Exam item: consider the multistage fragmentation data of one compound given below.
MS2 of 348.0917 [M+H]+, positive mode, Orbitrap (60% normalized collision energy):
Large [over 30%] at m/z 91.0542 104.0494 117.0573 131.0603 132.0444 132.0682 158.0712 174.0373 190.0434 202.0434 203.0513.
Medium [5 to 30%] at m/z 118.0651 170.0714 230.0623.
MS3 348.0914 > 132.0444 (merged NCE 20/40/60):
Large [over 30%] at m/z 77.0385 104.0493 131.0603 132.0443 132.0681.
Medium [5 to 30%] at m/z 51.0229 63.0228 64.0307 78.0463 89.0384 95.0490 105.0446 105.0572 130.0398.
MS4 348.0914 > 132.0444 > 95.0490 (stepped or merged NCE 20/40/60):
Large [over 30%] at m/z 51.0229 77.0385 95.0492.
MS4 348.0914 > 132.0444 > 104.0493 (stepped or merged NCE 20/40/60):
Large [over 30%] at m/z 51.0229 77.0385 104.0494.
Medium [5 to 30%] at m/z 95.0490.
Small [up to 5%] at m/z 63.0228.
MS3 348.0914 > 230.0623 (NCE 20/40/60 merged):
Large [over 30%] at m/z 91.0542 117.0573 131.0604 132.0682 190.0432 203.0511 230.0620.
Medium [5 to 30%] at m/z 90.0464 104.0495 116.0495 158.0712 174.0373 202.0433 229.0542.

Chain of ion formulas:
C18H14N5OS+ -(C10H8N4S)-> C8H6NO+ -(CO)-> C7H6N+
FORMULA	C18H13N5OS
SMILES	c1ccc(Cc2nnc3sc(Cc4noc5ccccc45)nn23)cc1
NAME	3-[(3-benzyl[1,2,4]triazolo[3,4-b][1,3,4]thiadiazol-6-yl)methyl]-1,2-benzisoxazole
